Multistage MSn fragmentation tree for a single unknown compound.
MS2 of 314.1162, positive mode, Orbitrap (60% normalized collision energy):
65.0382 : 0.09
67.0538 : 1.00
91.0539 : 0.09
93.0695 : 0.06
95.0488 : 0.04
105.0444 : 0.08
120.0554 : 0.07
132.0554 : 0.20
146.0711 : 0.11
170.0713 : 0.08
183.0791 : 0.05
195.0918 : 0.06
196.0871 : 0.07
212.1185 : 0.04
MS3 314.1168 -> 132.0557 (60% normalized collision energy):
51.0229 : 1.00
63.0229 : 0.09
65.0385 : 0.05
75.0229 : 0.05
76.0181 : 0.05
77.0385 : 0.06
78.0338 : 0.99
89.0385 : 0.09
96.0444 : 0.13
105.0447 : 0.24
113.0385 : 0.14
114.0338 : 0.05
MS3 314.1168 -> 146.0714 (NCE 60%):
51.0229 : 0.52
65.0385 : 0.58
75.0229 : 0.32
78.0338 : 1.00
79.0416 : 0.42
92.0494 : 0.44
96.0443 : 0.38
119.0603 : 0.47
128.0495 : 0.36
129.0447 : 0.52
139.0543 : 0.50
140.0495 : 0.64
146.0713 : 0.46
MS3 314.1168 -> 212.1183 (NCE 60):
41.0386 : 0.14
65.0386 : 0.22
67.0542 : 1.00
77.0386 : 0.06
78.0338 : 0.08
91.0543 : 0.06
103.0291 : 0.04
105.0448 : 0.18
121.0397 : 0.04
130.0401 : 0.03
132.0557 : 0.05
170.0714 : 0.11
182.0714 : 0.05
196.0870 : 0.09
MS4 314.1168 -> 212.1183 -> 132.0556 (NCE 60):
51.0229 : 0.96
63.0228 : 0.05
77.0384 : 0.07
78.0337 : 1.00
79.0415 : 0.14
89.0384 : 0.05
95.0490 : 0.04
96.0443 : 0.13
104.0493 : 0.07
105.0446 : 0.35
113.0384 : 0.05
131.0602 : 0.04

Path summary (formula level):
C16H17ClN5+ -(C9H11ClN2)-> C7H6N3+
C16H17ClN5+ -(C8H9ClN2)-> C8H8N3+
C16H17ClN5+ -(C3H3ClN2)-> C13H14N3+ -(C6H8)-> C7H6N3+
In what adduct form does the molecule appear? [M+H]+
Which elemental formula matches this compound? C16H16ClN5
Structure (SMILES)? N#Cc1ncccc1N1C2CCC1CC(n1cc(Cl)cn1)C2
